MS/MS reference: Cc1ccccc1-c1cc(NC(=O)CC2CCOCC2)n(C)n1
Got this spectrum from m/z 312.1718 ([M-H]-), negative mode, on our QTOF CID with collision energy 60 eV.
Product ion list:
142.0664 (5, C10H8N-), 157.0760 (2, C10H9N2-), 171.0804 (100), 182.0724 (7, C11H8N3-), 184.0890 (39, C11H10N3-), 186.1046 (13, C11H12N3-), 198.0683 (27, C11H8N3O-)
CCS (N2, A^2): 186.9
